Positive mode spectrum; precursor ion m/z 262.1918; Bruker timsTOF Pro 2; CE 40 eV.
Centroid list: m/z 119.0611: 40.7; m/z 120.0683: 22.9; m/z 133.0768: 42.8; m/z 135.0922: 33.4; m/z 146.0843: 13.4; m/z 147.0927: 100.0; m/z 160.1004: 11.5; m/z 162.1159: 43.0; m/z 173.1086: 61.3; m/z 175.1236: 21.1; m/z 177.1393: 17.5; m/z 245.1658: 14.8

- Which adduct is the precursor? [M+H]+
- Which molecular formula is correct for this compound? C15H23N3O
- Inferred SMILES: N1(C)CC(C)CN(C(=O)CCCN)c2ccccc21
- What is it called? 4-amino-1-(3,5-dimethyl-2,3,4,5-tetrahydro-1H-1,5-benzodiazepin-1-yl)butan-1-one
